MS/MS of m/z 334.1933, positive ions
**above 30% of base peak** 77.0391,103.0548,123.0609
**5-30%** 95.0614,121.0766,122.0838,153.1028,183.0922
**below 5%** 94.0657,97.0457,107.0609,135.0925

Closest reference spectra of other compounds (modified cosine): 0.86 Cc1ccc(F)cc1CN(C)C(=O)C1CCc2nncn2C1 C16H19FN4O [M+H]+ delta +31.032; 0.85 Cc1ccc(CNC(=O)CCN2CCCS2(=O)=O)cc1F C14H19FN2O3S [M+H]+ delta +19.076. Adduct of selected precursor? [M+H]+. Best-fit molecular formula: C18H24FN3O2. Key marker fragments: 77.0391 = phenyl. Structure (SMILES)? COCc1cc(CNCC2CCOC2c2ccnn2C)ccc1F. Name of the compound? {[4-fluoro-3-(methoxymethyl)phenyl]methyl}({[(2R,3S)-2-(1-methyl-1H-pyrazol-5-yl)oxolan-3-yl]methyl})amine. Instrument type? Bruker timsTOF Pro 2. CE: 60 eV. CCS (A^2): 178.9.
